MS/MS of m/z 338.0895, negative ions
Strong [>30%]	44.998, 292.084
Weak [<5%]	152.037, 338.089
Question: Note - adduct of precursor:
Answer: [M+HCOO]-
Question: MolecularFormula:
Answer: C12H12FN5O3
Question: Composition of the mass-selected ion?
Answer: C13H13FN5O5-
Question: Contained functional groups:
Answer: alcohol; imidazole; pyrimidine; aryl fluoride; alkyne
Question: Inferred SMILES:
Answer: C#CC1(CO)OC(n2cnc3c(N)nc(F)nc32)CC1O
Question: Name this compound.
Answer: Islatravir
Question: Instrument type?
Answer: Orbitrap ID-X
Question: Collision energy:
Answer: 15% (normalized)
